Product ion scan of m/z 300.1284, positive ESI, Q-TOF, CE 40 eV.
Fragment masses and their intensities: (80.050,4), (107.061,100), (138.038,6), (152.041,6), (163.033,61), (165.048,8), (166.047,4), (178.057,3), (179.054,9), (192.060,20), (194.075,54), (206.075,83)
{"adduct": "[M+H]+", "neutral_mass": "299.1205", "candidate_formulas": "C15H17N5S (+2.2 ppm), C13H19FN3O2P (+4.1 ppm), C15H14FN5O (+9.6 ppm); 29 CHNOPSFCl formulas within 10 ppm", "formula": "C15H17N5S", "fragments": "206.075 C10H12N3S+; 194.075 C9H12N3S+; 192.060 C9H10N3S+; 163.033 C8H7N2S+; 107.061 C6H7N2+", "groups": "thiophene; pyrimidine", "smiles": "Cc1sc2ncnc(N(C)CCc3cnccn3)c2c1C"}
